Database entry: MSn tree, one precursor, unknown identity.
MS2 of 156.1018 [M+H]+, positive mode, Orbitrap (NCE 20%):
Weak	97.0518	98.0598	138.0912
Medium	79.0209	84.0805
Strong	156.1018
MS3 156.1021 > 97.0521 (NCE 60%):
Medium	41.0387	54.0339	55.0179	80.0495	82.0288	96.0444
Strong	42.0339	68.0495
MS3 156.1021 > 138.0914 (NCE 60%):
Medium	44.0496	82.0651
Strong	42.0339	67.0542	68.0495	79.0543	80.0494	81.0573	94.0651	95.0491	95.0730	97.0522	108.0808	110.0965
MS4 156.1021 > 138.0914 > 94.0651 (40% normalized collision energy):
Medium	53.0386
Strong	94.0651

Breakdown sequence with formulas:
C8H14NO2+ -(C3H7O)-> C5H7NO+
C8H14NO2+ -(H2O)-> C8H12NO+ -(C2H4O)-> C6H8N+
1. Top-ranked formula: C8H13NO2
2. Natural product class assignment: Alkaloids; Ornithine alkaloids
3. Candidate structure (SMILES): C12OC1C1CC(O)CC2N1C
4. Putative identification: Scopine
5. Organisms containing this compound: Datura stramonium, Anthocercis myosotidea
